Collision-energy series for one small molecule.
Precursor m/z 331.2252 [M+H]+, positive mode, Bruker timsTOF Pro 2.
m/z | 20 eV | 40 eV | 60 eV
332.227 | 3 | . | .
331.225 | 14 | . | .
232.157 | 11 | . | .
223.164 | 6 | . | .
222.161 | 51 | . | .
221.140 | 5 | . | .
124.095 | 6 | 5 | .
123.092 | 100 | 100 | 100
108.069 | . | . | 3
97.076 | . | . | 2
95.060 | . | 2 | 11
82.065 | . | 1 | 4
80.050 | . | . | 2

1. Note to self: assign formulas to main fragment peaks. 222.161 C12H20N3O+, 123.092 C7H11N2+, 95.060 C5H7N2+
2. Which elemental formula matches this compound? C17H26N6O
3. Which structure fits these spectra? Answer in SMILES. CCc1nn(C)cc1CN1CC(OC)CC1c1nnc2n1CCC2
